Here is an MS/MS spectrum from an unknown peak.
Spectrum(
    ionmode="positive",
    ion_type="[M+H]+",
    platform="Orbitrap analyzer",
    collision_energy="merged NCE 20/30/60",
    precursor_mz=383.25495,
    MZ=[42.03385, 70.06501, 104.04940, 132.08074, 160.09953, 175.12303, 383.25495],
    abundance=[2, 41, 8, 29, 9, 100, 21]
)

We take [M+H]+, so the intact neutral weighs 383.25495 - 1.0073 = 382.2477 Da.
formula_candidates=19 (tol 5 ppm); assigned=C21H30N6O; error=-1.1 ppm; rdbe=10
Reading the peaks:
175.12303 C11H15N2+, loss of C10H16N4O
160.09953 C10H12N2+, loss of C11H19N4O
132.08074 C9H10N+, loss of C12H21N5O
104.04940 C7H6N+, loss of C14H25N5O
70.06501 C4H8N+, loss of C17H23N5O; pyrrolinium (proline/pyrrolidine immonium)
Annotation: NC1CN(C(=O)CCN2CCN(c3ccccc3)CC2)CC1c1ccnn1C, C21H30N6O
